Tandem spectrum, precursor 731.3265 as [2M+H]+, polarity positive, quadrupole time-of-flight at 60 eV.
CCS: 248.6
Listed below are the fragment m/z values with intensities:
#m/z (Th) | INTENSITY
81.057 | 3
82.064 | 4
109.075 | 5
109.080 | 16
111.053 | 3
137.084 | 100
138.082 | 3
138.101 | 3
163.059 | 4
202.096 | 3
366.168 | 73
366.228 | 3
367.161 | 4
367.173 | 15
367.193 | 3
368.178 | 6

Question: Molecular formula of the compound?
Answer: C18H19N7O2
Question: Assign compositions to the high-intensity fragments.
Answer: 366.168 C18H20N7O2+; 137.084 C6H9N4+
Question: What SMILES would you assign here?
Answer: CN1Cc2nncn2CC1c1nc(-c2cccc(N3CCCC3=O)c2)no1
Question: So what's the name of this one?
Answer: 1-[3-(5-{7-methyl-5H,6H,7H,8H-[1,2,4]triazolo[4,3-a]pyrazin-6-yl}-1,2,4-oxadiazol-3-yl)phenyl]pyrrolidin-2-one
